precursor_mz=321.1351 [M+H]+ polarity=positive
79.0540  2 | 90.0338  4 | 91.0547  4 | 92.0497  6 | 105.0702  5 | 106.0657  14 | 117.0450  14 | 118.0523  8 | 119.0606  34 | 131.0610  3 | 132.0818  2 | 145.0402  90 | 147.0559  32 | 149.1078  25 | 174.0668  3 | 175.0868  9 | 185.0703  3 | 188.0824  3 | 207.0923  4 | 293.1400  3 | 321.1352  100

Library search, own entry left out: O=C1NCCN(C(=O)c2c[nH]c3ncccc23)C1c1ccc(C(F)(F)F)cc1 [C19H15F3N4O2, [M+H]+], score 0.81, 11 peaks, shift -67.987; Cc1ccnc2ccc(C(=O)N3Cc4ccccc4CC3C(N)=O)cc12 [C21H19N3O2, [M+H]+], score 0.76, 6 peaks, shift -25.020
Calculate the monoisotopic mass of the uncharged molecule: 320.1273
Possible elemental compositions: C18H16N4O2 (+1.6 ppm), C18H24OS2 (+3.0 ppm), C10H20F4N4OS (-4.9 ppm), C15H20N4O2S (-9.0 ppm), C15H26ClO3P (-9.3 ppm); 54 CHNOPSFCl formulas within 10 ppm
State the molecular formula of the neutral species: C18H16N4O2
Which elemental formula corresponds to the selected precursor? C18H17N4O2+
Diagnostic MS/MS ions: 91.0547 = benzyl/tropylium
Structure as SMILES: O=C1NCCN(C(=O)c2c[nH]c3ncccc23)C1c1ccccc1
Instrument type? Bruker timsTOF Pro 2
Which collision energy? stepped 20/40/60 eV
Collision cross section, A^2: 182.0
